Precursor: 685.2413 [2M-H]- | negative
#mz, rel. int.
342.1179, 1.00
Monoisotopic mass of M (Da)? 343.1245
Elemental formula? C17H15F2N5O
Instrument: Bruker timsTOF Pro 2
Collision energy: 20 eV
CCS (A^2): 254.8
